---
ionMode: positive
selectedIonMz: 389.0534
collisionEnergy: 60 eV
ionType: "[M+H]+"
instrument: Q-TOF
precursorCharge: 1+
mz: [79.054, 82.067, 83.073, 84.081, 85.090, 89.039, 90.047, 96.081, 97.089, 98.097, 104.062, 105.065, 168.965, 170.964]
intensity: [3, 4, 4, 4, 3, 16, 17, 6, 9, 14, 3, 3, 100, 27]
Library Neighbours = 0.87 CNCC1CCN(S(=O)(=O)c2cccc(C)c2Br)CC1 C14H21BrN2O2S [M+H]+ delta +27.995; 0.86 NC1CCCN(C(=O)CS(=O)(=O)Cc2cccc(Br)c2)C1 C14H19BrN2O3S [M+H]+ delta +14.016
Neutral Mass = 388.0456
Formula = C15H21BrN2O3S
Fragments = 168.965 C7H6Br+, 98.097 C6H12N+, 97.089 C6H11N+, 90.047 C7H6+, 89.039 C7H5+
Smiles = CC1CC(N)CCN1C(=O)CS(=O)(=O)Cc1cccc(Br)c1
